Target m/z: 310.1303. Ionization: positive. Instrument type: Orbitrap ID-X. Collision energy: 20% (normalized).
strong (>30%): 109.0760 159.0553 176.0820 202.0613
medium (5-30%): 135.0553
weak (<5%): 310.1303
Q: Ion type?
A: [M+H]+
Q: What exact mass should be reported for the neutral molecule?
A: 309.1226
Q: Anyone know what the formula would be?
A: C16H15N5O2
Q: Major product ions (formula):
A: 202.0613 C10H8N3O2+; 176.0820 C9H10N3O+; 159.0553 C9H7N2O+; 135.0553 C7H7N2O+; 109.0760 C6H9N2+
Q: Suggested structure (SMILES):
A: O=C(NCc1cccnc1)NCc1nccnc1-c1ccco1
